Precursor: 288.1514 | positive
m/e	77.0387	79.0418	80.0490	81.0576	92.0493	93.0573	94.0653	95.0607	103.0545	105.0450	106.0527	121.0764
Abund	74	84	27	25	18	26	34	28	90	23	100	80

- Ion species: [M+H]+
- Exact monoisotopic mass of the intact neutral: 287.1434
- Formula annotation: C16H18FN3O
- What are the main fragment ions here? 106.0527 C6H6N2+, 103.0545 C8H7+, 79.0418 C5H5N+
- Which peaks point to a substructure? 77.0387 = phenyl
- Functional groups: amide, benzene ring, pyridine, aryl fluoride
- Structure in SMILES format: c1cc(CCNC(=O)c2cc(N(C)C)ccn2)ccc1F
- Instrument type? Bruker timsTOF Pro 2
- Which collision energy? 60 eV
- Collision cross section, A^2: 165.1
